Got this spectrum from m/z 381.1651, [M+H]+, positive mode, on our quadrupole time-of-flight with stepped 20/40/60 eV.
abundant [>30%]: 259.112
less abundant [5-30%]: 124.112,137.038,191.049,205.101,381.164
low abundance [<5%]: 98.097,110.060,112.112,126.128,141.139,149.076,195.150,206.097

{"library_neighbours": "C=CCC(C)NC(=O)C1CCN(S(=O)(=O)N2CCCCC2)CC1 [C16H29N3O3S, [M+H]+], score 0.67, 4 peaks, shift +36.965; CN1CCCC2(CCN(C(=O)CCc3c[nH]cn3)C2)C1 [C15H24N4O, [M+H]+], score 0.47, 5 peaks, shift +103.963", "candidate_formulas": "C14H28F3O6P (+0.7 ppm), C19H25FN2O3S (+2.2 ppm), C19H28N2O2S2 (-3.7 ppm); 103 CHNOPSFCl formulas within 10 ppm", "formula": "C19H25FN2O3S", "fragments": "191.049 C6H11N2O3S+, 137.038 C3H9N2O2S+, 98.097 C6H12N+", "smiles": "O=C(C1CCC1c1ccc(F)cc1)N1CC(S(=O)(=O)NC2CCCC2)C1"}
